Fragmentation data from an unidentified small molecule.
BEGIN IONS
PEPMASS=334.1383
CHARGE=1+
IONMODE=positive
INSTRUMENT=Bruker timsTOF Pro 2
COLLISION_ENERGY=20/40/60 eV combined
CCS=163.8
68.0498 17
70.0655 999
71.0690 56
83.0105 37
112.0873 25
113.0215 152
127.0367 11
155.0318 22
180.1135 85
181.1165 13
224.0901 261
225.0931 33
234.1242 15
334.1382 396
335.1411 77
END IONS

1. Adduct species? [M+H]+
2. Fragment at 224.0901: C9H13F3NO2+
3. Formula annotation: C14H18F3N3O3
4. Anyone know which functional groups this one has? amide; pyrrolidine; trifluoromethyl
5. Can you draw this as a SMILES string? C(CC(=O)N1CCCC1c1noc(C2CC2)n1)OCC(F)(F)F
6. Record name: 1-[2-(5-cyclopropyl-1,2,4-oxadiazol-3-yl)pyrrolidin-1-yl]-3-(2,2,2-trifluoroethoxy)propan-1-one
